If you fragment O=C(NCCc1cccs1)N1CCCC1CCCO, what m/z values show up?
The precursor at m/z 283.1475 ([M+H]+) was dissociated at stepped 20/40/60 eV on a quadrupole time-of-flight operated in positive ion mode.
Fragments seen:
BIG PEAKS, 30-100%: 95.0858 / 111.0267 / 113.0966 / 130.1232 / 156.1026 / 283.1482
MID-SIZE PEAKS, 5-30%: 67.0543 / 70.0653 / 71.0492 / 77.0387 / 93.0698 / 112.1126 / 114.0552 / 128.0536 / 138.0919 / 265.1375
SMALL PEAKS, 0-5%: 65.0383 / 83.0852 / 110.0968 / 126.0919
